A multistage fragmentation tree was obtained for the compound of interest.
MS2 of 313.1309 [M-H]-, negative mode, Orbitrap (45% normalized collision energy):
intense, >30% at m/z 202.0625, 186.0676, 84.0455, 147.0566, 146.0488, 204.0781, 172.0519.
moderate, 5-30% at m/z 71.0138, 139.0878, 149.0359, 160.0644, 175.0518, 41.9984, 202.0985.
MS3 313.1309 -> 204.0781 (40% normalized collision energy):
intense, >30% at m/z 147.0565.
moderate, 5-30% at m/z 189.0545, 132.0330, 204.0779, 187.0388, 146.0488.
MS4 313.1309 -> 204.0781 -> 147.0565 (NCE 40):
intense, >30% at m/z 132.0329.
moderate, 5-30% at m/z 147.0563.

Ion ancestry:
C16H17N4O3- -(C6H7NO)-> C10H10N3O2- -(C2H3NO)-> C8H7N2O-
Formula: C16H18N4O3
Smiles: CCc1nocc1CN(C)C(=O)c1ccc2[nH]c(=O)n(C)c2c1
Name: N-[(3-ethyl-1,2-oxazol-4-yl)methyl]-N,3-dimethyl-2-oxo-2,3-dihydro-1H-1,3-benzodiazole-5-carboxamide
